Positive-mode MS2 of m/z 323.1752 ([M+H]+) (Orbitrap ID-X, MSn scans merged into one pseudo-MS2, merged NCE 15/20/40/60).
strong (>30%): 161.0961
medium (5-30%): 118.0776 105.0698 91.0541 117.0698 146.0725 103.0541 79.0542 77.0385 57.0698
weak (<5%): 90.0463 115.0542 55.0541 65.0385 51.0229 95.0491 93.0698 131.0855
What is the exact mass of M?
322.1681
Elemental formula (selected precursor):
C20H23N2O2+
What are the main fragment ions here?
161.0961 C11H13O+, 146.0725 C10H10O+, 118.0776 C9H10+, 117.0698 C9H9+, 79.0542 C6H7+
Any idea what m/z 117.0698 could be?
C9H9+
Anyone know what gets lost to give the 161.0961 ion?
C9H10N2O
Can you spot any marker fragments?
77.0385 = phenyl; 57.0698 = butyl cation
Anyone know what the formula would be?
C20H22N2O2
Rings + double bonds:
11
Functional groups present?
nitrile, benzene ring, pyridine
Any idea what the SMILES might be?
Cc1c(C)c(C)n(C(=O)c2ccc(C(C)(C)C)cc2)c(=O)c1C#N
